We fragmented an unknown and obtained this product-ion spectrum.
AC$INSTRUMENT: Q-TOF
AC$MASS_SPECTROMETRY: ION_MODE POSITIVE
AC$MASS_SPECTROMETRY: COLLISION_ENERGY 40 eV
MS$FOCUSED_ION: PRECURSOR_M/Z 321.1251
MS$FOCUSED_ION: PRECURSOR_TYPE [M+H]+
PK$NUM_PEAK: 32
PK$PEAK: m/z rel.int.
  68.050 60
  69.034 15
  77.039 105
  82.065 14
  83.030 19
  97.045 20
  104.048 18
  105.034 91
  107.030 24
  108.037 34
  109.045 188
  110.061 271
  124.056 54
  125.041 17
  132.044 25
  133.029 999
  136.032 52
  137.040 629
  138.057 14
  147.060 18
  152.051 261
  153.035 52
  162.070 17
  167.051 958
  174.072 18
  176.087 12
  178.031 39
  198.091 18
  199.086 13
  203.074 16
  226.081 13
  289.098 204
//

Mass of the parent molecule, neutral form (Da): 320.1172
Elemental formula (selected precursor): C16H18FN2O4+
Annotate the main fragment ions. 167.051 C9H8FO2+; 137.040 C8H6FO+; 133.029 C8H5O2+
State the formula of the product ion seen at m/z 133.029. C8H5O2+
Precursor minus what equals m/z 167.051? C7H10N2O2
Which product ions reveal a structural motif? 109.045 = fluorobenzyl; 105.034 = benzoyl; 77.039 = phenyl
Top-ranked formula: C16H17FN2O4
Rings/DBs: 9
Detected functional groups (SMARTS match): ester, amide, methoxy, benzene ring, aryl fluoride
Elucidated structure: COC(=O)c1ccc(F)c(CNC(=O)Cc2c(C)noc2C)c1
